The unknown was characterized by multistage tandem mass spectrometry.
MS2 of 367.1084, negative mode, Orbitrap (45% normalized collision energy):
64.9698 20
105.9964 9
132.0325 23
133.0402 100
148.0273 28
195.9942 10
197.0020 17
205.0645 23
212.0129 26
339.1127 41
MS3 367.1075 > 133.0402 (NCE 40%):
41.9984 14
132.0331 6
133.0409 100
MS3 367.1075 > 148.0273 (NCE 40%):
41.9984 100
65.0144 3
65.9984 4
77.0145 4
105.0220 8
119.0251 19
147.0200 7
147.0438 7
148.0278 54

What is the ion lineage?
C15H19N4O5S- -(C8H14N2O4S)-> C7H5N2O-
1. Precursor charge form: [M-H]-
2. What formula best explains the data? C15H20N4O5S
3. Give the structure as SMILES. c1(=O)[nH]c2cc(S(=O)(=O)NC(C)C(=O)NC(C)(C)C)ccc2[nH]c1=O
